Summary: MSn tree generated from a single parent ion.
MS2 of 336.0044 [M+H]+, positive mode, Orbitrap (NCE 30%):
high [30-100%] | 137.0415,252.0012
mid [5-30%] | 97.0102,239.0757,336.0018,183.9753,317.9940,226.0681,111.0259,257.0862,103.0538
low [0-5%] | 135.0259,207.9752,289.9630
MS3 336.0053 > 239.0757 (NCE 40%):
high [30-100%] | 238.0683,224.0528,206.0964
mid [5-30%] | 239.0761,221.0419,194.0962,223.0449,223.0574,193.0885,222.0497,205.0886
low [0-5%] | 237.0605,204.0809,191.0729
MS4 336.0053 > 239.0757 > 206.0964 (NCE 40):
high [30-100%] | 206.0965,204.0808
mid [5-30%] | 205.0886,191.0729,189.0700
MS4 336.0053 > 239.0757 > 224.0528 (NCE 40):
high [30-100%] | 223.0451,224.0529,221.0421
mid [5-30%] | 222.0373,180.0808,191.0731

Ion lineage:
C15H15BrNOS+ -(BrH2O)-> C15H13NS+ -(HS)-> C15H12N+
C15H15BrNOS+ -(BrH2O)-> C15H13NS+ -(CH3)-> C14H10NS+
Formula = C15H14BrNOS
Smiles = Brc1ccc2c(c1)C1OCCC1C(c1cccs1)N2
